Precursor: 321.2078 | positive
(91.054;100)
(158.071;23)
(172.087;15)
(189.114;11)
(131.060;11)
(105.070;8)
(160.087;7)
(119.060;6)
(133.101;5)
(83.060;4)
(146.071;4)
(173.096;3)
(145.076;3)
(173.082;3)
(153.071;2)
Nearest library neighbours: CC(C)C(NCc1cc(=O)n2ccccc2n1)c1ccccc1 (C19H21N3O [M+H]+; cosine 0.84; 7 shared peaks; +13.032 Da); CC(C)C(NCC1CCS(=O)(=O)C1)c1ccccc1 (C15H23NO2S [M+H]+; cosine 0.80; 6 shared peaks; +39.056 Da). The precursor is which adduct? [M+H]+. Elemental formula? C20H24N4. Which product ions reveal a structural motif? 91.054 = benzyl/tropylium. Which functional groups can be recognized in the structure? secondary amine; benzene ring; pyridine; imidazole. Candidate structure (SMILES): Cc1nccn1-c1ncccc1CNC(c1ccccc1)C(C)C. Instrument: Orbitrap ID-X. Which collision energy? 45% (normalized).
